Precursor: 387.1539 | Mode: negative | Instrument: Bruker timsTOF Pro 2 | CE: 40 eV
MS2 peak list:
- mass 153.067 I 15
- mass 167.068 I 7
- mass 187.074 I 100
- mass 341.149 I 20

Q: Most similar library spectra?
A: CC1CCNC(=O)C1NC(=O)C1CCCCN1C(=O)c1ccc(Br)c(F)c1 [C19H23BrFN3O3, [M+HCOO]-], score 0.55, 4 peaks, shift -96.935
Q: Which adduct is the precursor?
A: [M+HCOO]-
Q: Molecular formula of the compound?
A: C17H21F3N2O2
Q: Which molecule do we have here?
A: 2-(cyclopropylformamido)-N-{2-methyl-2-[3-(trifluoromethyl)phenyl]propyl}acetamide
Q: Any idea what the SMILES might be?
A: C(=O)(CNC(=O)C1CC1)NCC(C)(C)c1cccc(C(F)(F)F)c1
